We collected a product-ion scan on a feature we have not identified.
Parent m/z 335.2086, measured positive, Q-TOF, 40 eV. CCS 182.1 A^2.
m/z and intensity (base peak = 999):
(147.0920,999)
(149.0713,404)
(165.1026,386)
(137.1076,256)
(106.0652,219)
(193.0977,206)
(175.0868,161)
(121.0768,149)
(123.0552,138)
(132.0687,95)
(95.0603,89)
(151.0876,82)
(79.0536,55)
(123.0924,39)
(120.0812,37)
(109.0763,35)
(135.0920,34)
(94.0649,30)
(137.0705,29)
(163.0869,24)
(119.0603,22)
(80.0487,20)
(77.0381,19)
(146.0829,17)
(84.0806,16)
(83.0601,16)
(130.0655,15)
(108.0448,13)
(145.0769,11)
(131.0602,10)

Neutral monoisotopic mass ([M+H]+): 335.2086 - 1.0073 = 334.2013 Da
Filtering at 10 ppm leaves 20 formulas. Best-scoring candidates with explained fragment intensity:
C17H26N4O3 +2.5 ppm, 96%
C15H23FN8 -4.9 ppm, 58%
C22H26N2O -9.5 ppm, 90%
Fragment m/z 193.0977 (C10H13N2O2+) is derivable from C17H26N4O3 only; C22H26N2O lacks the atoms for it.
The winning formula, C17H26N4O3, shows a +2.5 ppm deviation and RDBE 7.
Sub-formulas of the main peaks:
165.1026 C9H13N2O+, loss of C8H14N2O2
149.0713 C8H9N2O+, loss of C9H18N2O2
147.0920 C9H11N2+, loss of C8H16N2O3
137.1076 C8H13N2+, loss of C9H14N2O3
106.0652 C7H8N+, loss of C10H19N3O3
Suggested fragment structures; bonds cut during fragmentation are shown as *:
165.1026 *c1cn(C)nc1C1CCOCC1
149.0713 *c1cn(*)nc1C1CCOCC1
With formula C17H26N4O3, the structure that explains the spectrum is CNC(=O)C1CCCN(C(=O)c2cn(C)nc2C2CCOCC2)C1.
